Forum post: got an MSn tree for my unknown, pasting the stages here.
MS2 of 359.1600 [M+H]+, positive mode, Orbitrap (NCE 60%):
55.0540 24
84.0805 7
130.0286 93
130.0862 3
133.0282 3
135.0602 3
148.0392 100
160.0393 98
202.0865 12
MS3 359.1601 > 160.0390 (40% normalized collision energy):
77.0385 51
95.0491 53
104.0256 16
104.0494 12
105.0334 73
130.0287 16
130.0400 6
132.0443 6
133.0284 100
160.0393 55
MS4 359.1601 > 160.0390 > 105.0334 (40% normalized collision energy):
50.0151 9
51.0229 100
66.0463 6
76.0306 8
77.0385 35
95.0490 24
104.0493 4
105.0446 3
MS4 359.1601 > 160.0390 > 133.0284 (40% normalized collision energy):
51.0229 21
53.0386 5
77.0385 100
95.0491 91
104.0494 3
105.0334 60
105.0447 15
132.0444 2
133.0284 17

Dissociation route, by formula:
C19H23N2O5+ -(C10H17NO3)-> C9H6NO2+ -(C2HNO)-> C7H5O+
C19H23N2O5+ -(C10H17NO3)-> C9H6NO2+ -(CHN)-> C8H5O2+
Top-ranked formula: C19H22N2O5
Give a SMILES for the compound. CC(C)C(C(=O)N1CCC(C)(C(=O)O)C1)N1C(=O)c2ccccc2C1=O
